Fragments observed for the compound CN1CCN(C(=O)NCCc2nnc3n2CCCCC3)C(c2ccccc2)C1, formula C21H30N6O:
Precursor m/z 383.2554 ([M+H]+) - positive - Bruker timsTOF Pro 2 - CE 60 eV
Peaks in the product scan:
mz: [69.045, 108.055, 109.064, 117.071, 122.072, 123.080, 133.089, 134.097, 136.086, 150.106, 151.060, 151.111, 152.071, 160.110, 164.119, 165.077, 165.117, 207.124, 208.122]
abundance: [3, 13, 17, 2, 36, 3, 5, 24, 8, 3, 3, 10, 5, 5, 63, 6, 4, 100, 4]
Collision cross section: 189.0
